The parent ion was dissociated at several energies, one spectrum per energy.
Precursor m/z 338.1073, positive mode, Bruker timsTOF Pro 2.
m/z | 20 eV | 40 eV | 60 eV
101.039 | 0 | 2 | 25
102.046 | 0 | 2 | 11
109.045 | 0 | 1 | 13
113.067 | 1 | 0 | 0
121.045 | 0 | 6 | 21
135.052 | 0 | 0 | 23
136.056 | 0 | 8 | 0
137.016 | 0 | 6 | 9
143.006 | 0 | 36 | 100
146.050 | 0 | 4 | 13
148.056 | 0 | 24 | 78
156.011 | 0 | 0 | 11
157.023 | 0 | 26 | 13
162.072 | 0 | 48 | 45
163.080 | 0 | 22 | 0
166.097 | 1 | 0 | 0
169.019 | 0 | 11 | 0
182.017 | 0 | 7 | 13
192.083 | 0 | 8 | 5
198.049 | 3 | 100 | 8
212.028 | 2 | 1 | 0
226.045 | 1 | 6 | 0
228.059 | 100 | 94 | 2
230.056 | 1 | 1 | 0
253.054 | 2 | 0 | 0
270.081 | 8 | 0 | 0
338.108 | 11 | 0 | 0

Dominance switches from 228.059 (C11H12ClFNO+) to 143.006 (C7H5ClF+) across the collision energy range.
ADDUCT: [M+H]+
FRAGMENTS: 228.059 C11H12ClFNO+, 198.049 C10H10ClFN+, 182.017 C9H6ClFN+, 163.080 C10H10FN+, 162.072 C10H9FN+, 157.023 C8H7ClF+, 148.056 C9H7FN+, 143.006 C7H5ClF+
FORMULA: C16H17ClFN3O2
SMILES: Fc1ccc(C2CN(Cc3noc(C4CC4)n3)CCO2)c(Cl)c1
